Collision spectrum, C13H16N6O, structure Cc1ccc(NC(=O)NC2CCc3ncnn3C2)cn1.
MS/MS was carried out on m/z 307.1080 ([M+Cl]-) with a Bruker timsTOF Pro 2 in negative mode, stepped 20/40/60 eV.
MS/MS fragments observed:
mz	Height	annotation
107.061	100	C6H7N2-
137.083	4	C6H9N4-
163.063	9	C7H7N4O-
271.131	79	C13H15N6O-
307.107	5
Ion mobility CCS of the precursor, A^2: 245.9
